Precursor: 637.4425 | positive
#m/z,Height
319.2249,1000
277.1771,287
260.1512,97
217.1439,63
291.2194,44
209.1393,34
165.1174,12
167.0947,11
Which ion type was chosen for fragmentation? [2M+H]+. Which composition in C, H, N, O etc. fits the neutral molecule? C16H26N6O. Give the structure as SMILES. C1CC2C(CN1c1nnc(CC)c(CC)n1)NC(=O)N2C(C)C. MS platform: Bruker timsTOF Pro 2. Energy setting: 60 eV. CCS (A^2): 242.0.
